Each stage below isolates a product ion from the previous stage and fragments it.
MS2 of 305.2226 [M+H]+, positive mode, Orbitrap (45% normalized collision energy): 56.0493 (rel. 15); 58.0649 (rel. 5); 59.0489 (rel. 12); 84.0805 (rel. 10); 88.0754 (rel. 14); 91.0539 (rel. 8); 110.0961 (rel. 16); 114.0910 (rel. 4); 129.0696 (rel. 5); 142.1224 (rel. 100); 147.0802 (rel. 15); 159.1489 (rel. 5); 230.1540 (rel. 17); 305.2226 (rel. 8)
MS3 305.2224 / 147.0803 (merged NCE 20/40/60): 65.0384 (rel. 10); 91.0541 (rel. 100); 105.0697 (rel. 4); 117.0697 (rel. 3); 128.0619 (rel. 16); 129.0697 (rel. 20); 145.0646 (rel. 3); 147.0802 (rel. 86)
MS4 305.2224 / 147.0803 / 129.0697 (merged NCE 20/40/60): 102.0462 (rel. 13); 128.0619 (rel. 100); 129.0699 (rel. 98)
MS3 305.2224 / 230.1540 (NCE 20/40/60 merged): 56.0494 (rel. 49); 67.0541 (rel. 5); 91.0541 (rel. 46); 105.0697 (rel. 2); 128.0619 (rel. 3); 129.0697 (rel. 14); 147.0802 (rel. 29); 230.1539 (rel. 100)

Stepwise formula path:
C18H29N2O2+, minus C8H18N2O gives C10H11O+, minus H2O gives C10H9+
C18H29N2O2+, minus C3H9NO gives C15H20NO+
FORMULA: C18H28N2O2
SMILES: COCCN1CCC(NC(=O)CCCc2ccccc2)CC1
